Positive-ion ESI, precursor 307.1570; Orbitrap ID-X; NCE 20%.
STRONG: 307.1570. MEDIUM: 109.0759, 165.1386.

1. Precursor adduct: [M+H]+
2. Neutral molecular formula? C17H23ClN2O
3. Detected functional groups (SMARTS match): benzene ring; pyrazole; aryl chloride
4. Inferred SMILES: Cc1ccc(OCCCCCc2c(C)n[nH]c2C)c(Cl)c1
